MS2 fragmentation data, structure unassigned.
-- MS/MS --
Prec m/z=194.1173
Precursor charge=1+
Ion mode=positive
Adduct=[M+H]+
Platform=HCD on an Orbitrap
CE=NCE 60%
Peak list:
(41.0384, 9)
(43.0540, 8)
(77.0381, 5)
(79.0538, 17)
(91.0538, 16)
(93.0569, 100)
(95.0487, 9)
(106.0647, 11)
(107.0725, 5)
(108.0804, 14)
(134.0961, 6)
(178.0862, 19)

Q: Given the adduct [M+H]+, what is the neutral mass? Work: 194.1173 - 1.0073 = 193.1100 Da.
2 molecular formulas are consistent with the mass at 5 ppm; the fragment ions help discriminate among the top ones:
C11H15NO2 -1.3 ppm, 100%
C6H16ClN5 +3.1 ppm, 7%
m/z 91.0538 fits C11H15NO2 (as C7H7+) and rules out C6H16ClN5.
The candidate C11H15NO2 wins on explained fragment intensity; error -1.3 ppm, RDBE 5.
Peak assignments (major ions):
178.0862 C10H12NO2+, loss of CH4
108.0804 C7H10N+, loss of C4H6O2
106.0647 C7H8N+, loss of C4H8O2
95.0487 C6H7O+, loss of C5H9NO
93.0569 C6H7N+, loss of C5H9O2
91.0538 C7H7+, loss of C4H9NO2
79.0538 C6H7+, loss of C5H9NO2
43.0540 C3H7+, loss of C8H9NO2
41.0384 C3H5+, loss of C8H11NO2
Substructures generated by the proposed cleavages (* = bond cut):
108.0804 *Nc1cccc(*)c1C
106.0647 *Nc1cccc(*)c1C
91.0538 *c1cccc(*)c1C
Our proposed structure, Cc1c(NC(C)C)cccc1C(=O)O, matches the formula C11H15NO2.
